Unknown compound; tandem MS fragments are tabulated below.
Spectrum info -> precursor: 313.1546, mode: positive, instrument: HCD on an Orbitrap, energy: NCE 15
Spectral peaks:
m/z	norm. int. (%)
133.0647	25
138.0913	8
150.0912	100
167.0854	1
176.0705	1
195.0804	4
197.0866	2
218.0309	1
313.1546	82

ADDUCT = [M+H-H2O]+
PRECURSOR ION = C18H21N2O3+
FRAGMENTS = 150.0912 C9H12NO+, 138.0913 C8H12NO+, 133.0647 C9H9O+
FORMULA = C18H22N2O4
RDBE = 9
GROUPS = alcohol; urea; benzene ring; furan
SMILES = C1(O)(CNC(=O)Nc2ccc(OCC)cc2)CCCc2occc21
